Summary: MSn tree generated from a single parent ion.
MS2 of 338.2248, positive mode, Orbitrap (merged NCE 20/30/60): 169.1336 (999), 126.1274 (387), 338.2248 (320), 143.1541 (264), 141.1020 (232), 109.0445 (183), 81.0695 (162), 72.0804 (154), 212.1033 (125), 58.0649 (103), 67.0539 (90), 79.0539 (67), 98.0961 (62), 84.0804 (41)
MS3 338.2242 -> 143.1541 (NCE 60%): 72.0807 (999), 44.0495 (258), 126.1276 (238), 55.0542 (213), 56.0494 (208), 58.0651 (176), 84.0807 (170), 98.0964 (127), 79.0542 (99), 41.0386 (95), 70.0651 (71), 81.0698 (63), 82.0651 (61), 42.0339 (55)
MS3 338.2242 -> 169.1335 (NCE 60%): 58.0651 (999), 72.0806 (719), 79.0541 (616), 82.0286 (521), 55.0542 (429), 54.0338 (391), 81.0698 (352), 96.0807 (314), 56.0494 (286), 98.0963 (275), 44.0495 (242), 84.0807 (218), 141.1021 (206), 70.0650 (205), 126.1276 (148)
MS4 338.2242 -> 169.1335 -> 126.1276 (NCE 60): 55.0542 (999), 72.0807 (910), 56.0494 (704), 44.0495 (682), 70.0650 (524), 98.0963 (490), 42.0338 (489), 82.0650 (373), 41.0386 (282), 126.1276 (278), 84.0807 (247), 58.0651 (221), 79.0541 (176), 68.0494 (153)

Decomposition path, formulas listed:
C18H29FN3O2+ -(C10H10FNO2)-> C8H19N2+
C18H29FN3O2+ -(C9H12FNO)-> C9H17N2O+ -(CHNO)-> C8H16N+
Anyone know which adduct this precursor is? [M+H]+
Molecular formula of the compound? C18H28FN3O2
Annotated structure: CCN1CCCCC1CNC(=O)NCC(CO)c1ccc(F)cc1
Name: 3-[(1-ethylpiperidin-2-yl)methyl]-1-[2-(4-fluorophenyl)-3-hydroxypropyl]urea
